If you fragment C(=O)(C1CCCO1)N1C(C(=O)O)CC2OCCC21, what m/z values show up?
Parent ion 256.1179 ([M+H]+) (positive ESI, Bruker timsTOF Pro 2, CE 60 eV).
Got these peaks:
71.050:18 [C4H7O+] 77.040:5 [C6H5+] 78.035:4 [C5H4N+] 82.066:4 [C5H8N+] 84.082:4 [C5H10N+] 93.058:11 [C6H7N+] 94.066:100 [C6H8N+] 95.050:4 [C6H7O+] 112.076:28 [C6H10NO+] 127.036:3
CCS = 151.1
